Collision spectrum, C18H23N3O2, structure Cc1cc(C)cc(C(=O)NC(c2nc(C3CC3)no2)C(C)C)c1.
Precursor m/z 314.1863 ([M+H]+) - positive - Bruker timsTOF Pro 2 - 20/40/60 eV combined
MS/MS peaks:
mz_array: [133.0654, 105.0701, 79.0542, 77.0385, 103.0544]
intensity_array: [100, 48, 12, 10, 9]
assignment: ["C9H9O+", "C8H9+", null, "C6H5+", "C8H7+"]
